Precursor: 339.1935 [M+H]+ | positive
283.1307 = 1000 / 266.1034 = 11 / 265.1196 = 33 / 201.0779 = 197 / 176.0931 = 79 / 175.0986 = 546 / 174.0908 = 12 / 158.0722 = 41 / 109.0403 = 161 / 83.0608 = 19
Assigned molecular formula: C18H22N6O. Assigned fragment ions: 283.1307 C14H15N6O+, 201.0779 C10H9N4O+, 175.0986 C9H11N4+. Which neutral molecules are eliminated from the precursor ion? C4H8 (butene) to 283.1307. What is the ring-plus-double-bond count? 11. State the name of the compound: 1-tert-butyl-5-methyl-N-[3-(4-methyl-4H-1,2,4-triazol-3-yl)phenyl]-1H-pyrazole-4-carboxamide. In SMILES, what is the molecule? Cc1c(C(=O)Nc2cccc(-c3nncn3C)c2)cnn1C(C)(C)C. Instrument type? Bruker timsTOF Pro 2. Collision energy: 40 eV. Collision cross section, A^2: 194.2.
